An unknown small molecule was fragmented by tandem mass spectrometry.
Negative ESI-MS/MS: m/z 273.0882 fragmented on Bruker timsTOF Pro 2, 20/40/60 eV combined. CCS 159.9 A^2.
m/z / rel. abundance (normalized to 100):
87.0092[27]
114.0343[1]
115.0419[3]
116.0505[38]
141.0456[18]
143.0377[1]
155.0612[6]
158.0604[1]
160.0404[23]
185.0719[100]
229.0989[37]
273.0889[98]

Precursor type [M-H]-; M(neutral) = 273.0882 + 1.0073 = 274.0955 Da.
The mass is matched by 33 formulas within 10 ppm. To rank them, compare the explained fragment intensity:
C14H14N2O4 +0.4 ppm, 100%
C7H20ClN4O3P -2.5 ppm, 100%
C8H15N6O3P +4.2 ppm, 100%
C7H19N2O7P +9.1 ppm, 100%
Rather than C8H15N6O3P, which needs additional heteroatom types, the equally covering C14H14N2O4 is selected (+0.4 ppm, RDBE 9).
Product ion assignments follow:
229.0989 C13H13N2O2-, loss of carbon dioxide (CO2)
185.0719 C11H9N2O-, loss of C3H4O3
155.0612 C10H7N2-, loss of C4H6O4
141.0456 C9H5N2-, loss of C5H8O4
116.0505 C8H6N-, loss of C6H7NO4
115.0419 C5H7O3-, loss of C9H6N2O
87.0092 C3H3O3-, loss of C11H10N2O
Fragment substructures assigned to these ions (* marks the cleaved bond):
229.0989 *C1CN(C(=O)c2cccc3cc[nH]c23)CCO1
116.0505 *c1cccc2cc[nH]c12
115.0419 *CCOC(C*)C(=O)O
Final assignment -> 4-(1H-indole-7-carbonyl)morpholine-2-carboxylic acid, C14H14N2O4, O=C(O)C1CN(C(=O)c2cccc3cc[nH]c23)CCO1
